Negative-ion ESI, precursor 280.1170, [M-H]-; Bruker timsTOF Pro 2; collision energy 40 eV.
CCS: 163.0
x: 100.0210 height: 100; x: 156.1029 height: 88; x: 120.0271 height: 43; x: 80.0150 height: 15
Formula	C12H18F3NO3
Groups	carboxylic acid, amide, trifluoromethyl
Smiles	O=C(O)CC1(NC(=O)CCC(F)(F)F)CCCCC1
Name	2-[1-(4,4,4-trifluorobutanamido)cyclohexyl]acetic acid
